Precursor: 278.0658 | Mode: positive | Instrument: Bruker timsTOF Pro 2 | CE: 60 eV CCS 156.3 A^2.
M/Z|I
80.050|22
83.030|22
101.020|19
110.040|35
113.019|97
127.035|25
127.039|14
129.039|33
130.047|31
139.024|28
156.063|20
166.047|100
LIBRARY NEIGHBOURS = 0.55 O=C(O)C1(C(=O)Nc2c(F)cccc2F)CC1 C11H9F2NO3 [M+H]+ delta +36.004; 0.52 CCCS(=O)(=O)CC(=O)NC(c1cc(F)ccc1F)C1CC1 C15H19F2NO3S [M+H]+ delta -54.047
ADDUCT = [M+H]+
CANDIDATE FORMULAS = C11H13F2NO3S (+0.4 ppm), C7H17Cl2N3O4 (-3.9 ppm), C8H11F4NO5 (+4.3 ppm), C17H11NOS (+8.6 ppm), C8H15Cl2F2N3O (+9.0 ppm); 37 CHNOPSFCl formulas within 10 ppm
FORMULA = C11H13F2NO3S
PRECURSOR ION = C11H14F2NO3S+
FRAGMENTS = 166.047 C9H6F2N+; 156.063 C8H8F2N+; 130.047 C6H6F2N+; 113.019 C6H3F2+; 110.040 C6H5FN+
SMILES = CCS(=O)(=O)C(C)C(=O)Nc1ccc(F)c(F)c1
